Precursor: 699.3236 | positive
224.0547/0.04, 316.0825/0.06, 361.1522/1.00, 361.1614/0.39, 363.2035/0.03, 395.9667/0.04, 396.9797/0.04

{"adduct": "[2M+Na]+", "formula": "C17H26N2O3S", "rdbe": "6", "instrument": "Bruker timsTOF Pro 2", "collision_energy": "20/40/60 eV combined", "ccs": "250.1"}
